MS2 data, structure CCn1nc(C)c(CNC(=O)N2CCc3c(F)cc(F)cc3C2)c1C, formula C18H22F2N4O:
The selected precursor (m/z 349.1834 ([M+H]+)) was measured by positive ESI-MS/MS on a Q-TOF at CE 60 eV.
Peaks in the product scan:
68.0493 57
97.0761 91
109.0763 999
123.0921 70
125.1077 143
137.1079 358
152.0829 100
180.1141 225
